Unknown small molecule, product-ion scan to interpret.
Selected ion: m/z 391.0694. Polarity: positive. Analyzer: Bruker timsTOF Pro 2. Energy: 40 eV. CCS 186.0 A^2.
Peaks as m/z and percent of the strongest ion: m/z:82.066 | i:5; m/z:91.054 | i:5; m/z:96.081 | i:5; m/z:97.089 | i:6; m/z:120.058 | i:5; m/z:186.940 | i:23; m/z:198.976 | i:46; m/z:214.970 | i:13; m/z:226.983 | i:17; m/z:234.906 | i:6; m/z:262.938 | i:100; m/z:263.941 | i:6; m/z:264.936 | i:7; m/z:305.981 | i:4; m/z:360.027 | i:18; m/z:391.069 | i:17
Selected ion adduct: [M+H]+. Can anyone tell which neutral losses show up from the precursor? CH5N (methylamine) to 360.027. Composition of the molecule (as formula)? C15H23BrN2O3S. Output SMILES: N(C)CC1CCCN(S(=O)(=O)c2ccc(OCC)c(Br)c2)C1.
